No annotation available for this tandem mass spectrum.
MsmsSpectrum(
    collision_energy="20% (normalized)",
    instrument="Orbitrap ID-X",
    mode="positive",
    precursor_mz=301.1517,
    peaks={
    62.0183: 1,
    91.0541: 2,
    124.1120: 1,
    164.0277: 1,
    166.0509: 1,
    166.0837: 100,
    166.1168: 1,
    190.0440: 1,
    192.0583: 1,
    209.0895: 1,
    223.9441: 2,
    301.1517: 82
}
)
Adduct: [M+H]+
Formula: C15H19F3N2O
Name: N-benzyl-2-[4-(trifluoromethyl)piperidin-1-yl]acetamide
Smiles: O=C(CN1CCC(C(F)(F)F)CC1)NCc1ccccc1
